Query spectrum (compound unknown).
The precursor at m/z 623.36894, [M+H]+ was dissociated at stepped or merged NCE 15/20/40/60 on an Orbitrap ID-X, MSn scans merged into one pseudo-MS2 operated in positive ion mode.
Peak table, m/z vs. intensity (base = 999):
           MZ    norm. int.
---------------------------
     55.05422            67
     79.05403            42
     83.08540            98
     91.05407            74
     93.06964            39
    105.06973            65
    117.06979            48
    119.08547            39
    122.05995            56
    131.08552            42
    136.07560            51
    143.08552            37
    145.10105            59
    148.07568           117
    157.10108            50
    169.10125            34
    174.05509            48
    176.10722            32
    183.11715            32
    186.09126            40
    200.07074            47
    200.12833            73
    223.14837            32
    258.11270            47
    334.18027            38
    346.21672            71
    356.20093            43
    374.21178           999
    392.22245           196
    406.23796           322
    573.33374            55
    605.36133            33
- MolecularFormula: C36H50N2O7
- What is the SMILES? COC1C=CC=CC=CCC(OC(=O)C(C)NC(=O)C2CCCCC2)C(C)C(O)C(C)=CCCc2cc(O)cc(c2)NC(=O)C1
- Which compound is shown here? Trienomycin A
- Where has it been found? Streptomyces seoulensis
